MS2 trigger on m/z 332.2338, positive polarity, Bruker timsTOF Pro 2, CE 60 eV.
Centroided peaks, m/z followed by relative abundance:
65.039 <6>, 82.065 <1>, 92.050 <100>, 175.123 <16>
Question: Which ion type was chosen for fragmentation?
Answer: [M+H]+
Question: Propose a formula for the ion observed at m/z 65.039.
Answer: C5H5+
Question: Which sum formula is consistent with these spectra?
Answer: C19H29N3O2
Question: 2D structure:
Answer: CN(CC1CCCCO1)C(=O)C1CCCCN1Cc1cccnc1
Question: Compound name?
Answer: N-methyl-N-[(oxan-2-yl)methyl]-1-[(pyridin-3-yl)methyl]piperidine-2-carboxamide
